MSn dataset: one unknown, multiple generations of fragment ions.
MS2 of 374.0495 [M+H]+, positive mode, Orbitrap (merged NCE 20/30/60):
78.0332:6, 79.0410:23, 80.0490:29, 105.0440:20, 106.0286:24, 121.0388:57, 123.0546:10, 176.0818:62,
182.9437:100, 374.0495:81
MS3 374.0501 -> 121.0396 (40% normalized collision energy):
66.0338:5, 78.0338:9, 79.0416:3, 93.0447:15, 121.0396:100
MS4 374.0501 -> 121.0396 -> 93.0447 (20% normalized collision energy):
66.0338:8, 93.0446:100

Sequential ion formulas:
C17H17BrN3O2+ -(C11H12BrNO)-> C6H5N2O+ -(CO)-> C5H5N2+
{"formula": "C17H16BrN3O2", "smiles": "CCC1=NN(C(=O)c2ccncc2)C(O)(c2ccc(Br)cc2)C1"}
